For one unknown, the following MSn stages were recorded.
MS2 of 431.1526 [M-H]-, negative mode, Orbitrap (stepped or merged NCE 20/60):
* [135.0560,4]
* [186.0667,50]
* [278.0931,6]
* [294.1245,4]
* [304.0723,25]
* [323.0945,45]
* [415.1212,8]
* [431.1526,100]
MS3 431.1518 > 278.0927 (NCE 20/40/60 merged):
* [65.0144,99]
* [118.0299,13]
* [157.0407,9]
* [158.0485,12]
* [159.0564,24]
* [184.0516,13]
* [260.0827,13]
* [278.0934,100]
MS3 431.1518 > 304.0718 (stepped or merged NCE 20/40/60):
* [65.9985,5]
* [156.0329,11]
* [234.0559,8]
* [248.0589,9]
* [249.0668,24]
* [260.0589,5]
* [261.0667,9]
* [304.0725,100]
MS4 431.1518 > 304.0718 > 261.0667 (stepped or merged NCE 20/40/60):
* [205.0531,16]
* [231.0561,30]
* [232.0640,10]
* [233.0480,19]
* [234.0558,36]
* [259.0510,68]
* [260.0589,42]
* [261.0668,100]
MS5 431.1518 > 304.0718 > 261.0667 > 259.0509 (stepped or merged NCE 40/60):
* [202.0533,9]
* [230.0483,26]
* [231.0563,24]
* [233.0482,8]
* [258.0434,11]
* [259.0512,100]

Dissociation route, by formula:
C24H20FN4O3- -(C8H8FNO)-> C16H12N3O2-
C24H20FN4O3- -(C7H10FN)-> C17H10N3O3- -(CHNO)-> C16H9N2O2- -(H2)-> C16H7N2O2-
{"formula": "C24H21FN4O3", "name": "N-(4-FLUOROPHENYL)-9-(4-METHOXYPHENYL)-8-OXO-4H,5H,6H,7H,8H,9H-PYRAZOLO[3,2-B]QUINAZOLINE-3-CARBOXAMIDE", "smiles": "c1cc(OC)ccc1C1C2=C(CCCC2=O)Nc2c(C(=O)Nc3ccc(F)cc3)cnn21"}
